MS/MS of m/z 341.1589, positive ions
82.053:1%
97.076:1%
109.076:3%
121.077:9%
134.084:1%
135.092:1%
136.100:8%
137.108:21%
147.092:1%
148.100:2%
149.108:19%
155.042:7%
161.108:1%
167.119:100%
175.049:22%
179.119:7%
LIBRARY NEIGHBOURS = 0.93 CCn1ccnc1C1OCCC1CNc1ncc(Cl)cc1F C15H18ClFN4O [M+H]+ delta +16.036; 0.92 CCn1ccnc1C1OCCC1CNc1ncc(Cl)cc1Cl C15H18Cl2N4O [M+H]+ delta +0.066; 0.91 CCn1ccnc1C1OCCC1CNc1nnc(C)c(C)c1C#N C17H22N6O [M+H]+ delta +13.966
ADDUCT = [M+H]+
CANDIDATE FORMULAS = C11H25N4O6P (+1.3 ppm), C16H19F3N4O (+1.6 ppm), C15H30Cl2N2S (+2.8 ppm), C15H24ClF3N2O (-3.8 ppm), C18H28O2S2 (-4.3 ppm); 50 CHNOPSFCl formulas within 10 ppm
FORMULA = C16H19F3N4O
FRAGMENTS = 175.049 C7H6F3N2+; 167.119 C9H15N2O+; 137.108 C8H13N2+
SMILES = FC(F)(F)c1cccc(NCC2CCOC2c2nccn2CC)n1
INSTRUMENT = Bruker timsTOF Pro 2
COLLISION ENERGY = 40 eV
CCS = 168.6
